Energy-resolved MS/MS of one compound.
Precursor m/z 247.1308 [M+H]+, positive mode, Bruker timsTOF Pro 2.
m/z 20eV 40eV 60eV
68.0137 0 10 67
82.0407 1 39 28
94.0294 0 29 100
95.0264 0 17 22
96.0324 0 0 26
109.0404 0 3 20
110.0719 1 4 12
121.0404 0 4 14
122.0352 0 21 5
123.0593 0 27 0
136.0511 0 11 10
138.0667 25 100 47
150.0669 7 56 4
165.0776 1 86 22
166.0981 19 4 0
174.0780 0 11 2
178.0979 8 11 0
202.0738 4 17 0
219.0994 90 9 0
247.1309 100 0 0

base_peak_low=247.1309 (C11H15N6O+); base_peak_high=94.0294 (C5H4NO+)
1. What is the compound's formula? C11H14N6O
2. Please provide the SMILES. CCOc1cc(N2CCn3cnnc3C2)ncn1
